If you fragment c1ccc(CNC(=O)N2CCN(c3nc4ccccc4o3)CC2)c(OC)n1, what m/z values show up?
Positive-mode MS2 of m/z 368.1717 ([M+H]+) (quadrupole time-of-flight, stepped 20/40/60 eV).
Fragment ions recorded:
mz,intensity
92.051,39
94.067,7
122.061,45
134.061,4
135.056,5
161.072,27
187.088,2
204.114,100
230.093,14
325.167,10
368.172,43
CCS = 178.1
